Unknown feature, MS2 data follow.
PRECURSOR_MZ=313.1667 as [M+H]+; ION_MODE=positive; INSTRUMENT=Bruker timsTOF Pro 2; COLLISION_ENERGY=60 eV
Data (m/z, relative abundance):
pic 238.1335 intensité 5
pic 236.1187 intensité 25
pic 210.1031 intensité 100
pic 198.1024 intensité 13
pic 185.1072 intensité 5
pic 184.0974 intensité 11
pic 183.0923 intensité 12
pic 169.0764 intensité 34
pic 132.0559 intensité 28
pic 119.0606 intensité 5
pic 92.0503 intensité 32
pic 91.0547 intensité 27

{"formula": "C17H20N4O2", "smiles": "COC1CC(C(N)=O)N(c2ccnc(Cc3ccccc3)n2)C1"}
